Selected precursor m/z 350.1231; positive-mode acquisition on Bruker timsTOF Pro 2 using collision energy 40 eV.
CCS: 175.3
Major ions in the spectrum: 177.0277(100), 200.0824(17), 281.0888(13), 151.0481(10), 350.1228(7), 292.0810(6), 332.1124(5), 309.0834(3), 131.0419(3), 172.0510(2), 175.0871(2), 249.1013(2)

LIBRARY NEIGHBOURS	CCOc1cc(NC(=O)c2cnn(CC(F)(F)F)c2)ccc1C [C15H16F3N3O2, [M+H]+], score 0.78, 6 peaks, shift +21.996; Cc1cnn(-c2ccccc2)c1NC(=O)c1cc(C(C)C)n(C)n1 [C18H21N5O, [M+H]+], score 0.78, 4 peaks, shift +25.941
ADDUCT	[M+H]+
FORMULA	C16H14F3N5O
NAME	N-(1-cyclopropyl-1H-1,3-benzodiazol-2-yl)-1-(2,2,2-trifluoroethyl)-1H-pyrazole-3-carboxamide
SMILES	O=C(Nc1nc2ccccc2n1C1CC1)c1ccn(CC(F)(F)F)n1
